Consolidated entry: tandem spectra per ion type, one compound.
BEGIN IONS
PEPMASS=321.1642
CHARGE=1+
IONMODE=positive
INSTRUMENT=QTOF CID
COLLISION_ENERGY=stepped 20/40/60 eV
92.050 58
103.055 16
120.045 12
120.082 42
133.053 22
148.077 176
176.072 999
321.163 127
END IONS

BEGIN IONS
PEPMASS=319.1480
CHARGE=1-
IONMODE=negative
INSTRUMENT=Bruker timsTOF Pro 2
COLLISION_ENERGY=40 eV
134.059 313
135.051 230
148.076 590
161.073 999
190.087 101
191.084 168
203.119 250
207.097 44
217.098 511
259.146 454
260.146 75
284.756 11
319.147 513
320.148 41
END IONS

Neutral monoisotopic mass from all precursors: 320.1569 from 321.1642 as [M+H]+; 320.1553 from 319.1480 as [M-H]-.
1. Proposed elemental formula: C17H24N2O2S
2. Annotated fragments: from the [M+H]+ precursor, 176.072 C10H10NO2+; 148.077 C9H10NO+; 120.082 C8H10N+; 92.050 C6H6N+
3. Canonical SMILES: CCC(=O)Nc1cccc(C(=O)N2CCSC(C(C)C)C2)c1
